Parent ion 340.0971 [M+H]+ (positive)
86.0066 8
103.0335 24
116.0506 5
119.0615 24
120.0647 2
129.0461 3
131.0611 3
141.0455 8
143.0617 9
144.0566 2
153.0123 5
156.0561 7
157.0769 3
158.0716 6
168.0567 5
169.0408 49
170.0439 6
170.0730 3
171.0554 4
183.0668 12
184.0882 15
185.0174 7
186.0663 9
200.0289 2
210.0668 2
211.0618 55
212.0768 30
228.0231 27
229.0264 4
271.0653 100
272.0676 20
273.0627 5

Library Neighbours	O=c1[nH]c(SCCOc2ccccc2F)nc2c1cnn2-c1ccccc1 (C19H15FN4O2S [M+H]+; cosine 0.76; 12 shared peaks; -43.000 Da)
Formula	C15H13N7OS
Smiles	O=c1[nH]c(SCCn2cncn2)nc2c1cnn2-c1ccccc1
Name	1-phenyl-6-{[2-(1H-1,2,4-triazol-1-yl)ethyl]sulfanyl}-1H,4H,5H-pyrazolo[3,4-d]pyrimidin-4-one
Instrument	Bruker timsTOF Pro 2
Collision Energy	40 eV
Ccs	172.6
